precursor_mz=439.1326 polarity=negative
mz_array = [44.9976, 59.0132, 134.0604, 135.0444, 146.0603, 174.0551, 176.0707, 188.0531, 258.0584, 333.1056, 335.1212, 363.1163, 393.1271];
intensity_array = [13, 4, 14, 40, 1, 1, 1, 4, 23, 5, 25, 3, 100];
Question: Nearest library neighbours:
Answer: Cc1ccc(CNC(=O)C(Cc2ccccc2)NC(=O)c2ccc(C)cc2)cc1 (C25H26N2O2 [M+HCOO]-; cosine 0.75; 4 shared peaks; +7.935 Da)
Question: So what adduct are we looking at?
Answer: [M+HCOO]-
Question: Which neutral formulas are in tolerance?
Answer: C23H15FN6 (+0.4 ppm), C22H22N2O3S (-1.8 ppm), C22H25ClF2S (+2.6 ppm), C17H25F3N2OS2 (-4.2 ppm); 76 CHNOPSFCl formulas within 5 ppm
Question: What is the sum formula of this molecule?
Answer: C22H22N2O3S
Question: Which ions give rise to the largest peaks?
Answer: 393.1271 C22H21N2O3S-, 335.1212 C20H19N2OS-, 135.0444 C8H7O2-
Question: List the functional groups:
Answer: amide; ketone; benzene ring; thiazole
Question: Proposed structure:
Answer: CC(=O)c1ccc(OCC(=O)NCc2sc(-c3ccccc3C)nc2C)cc1
Question: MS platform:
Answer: Orbitrap ID-X
Question: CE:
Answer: 20% (normalized)
